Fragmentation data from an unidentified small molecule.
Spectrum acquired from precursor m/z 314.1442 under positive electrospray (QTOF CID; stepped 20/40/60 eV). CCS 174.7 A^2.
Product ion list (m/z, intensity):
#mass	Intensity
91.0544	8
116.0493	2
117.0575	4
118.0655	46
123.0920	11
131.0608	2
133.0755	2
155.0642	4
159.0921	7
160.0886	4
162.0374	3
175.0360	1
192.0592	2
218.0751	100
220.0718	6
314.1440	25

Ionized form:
[M+H]+
Suggest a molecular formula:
C16H19N5S
Which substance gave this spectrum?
3-{[2-(3,5-dimethyl-1H-pyrazol-1-yl)ethyl]sulfanyl}-5-(4-methylphenyl)-4H-1,2,4-triazole
Elucidated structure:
Cc1ccc(-c2nnc(SCCn3nc(C)cc3C)[nH]2)cc1
